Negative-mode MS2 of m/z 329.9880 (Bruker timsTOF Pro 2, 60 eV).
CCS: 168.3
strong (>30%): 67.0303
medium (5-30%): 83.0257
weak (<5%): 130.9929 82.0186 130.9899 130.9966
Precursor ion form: [M-H]-
Which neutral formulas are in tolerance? C12H11Cl2N3O2S (+1.1 ppm), C12H7F2NO6S (-2.8 ppm), C10H16Cl2NO3PS (-3.9 ppm); 88 CHNOPSFCl formulas within 10 ppm
Molecular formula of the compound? C12H11Cl2N3O2S
Candidate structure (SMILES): O=S(=O)(c1c[nH]cn1)N1CCc2cc(Cl)cc(Cl)c2C1
